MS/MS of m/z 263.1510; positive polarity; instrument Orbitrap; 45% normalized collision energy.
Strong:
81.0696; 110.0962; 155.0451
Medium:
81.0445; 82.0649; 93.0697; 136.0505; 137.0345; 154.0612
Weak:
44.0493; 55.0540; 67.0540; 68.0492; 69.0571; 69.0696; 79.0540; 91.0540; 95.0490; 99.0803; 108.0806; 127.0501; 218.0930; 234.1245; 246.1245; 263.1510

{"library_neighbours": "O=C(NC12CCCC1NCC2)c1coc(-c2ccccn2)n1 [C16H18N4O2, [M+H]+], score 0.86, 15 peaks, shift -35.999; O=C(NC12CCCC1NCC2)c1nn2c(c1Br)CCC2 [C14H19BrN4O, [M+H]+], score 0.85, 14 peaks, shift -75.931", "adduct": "[M+H]+", "neutral_mass": "262.1430", "formula": "C13H18N4O2", "groups": "amide; secondary amine; pyrrolidine", "smiles": "Cn1cc(C(=O)NC2CCNC23CCC3)ncc1=O", "name": "N-{5-azaspiro[3.4]octan-8-yl}-4-methyl-5-oxo-4,5-dihydropyrazine-2-carboxamide"}
